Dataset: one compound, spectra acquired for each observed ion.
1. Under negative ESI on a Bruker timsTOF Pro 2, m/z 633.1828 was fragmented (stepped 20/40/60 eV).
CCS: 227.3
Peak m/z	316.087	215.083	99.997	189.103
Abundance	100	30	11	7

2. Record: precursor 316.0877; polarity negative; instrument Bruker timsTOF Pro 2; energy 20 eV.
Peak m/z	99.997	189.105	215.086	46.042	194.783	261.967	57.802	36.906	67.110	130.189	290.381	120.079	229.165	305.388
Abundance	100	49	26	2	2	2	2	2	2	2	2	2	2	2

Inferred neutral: 317.0950 from 633.1828 as [2M-H]-, 317.0950 from 316.0877 as [M-H]-
Q: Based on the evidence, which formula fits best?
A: C14H15N5O2S
Q: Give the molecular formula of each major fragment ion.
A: from the [M-H]- precursor, 189.105 C11H13N2O-; 99.997 C2H2N3S-
Q: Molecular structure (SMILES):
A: O=C(Nc1nncs1)NC(CO)Cc1c[nH]c2ccccc12
Q: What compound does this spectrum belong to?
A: 3-[1-hydroxy-3-(1H-indol-3-yl)propan-2-yl]-1-(1,3,4-thiadiazol-2-yl)urea
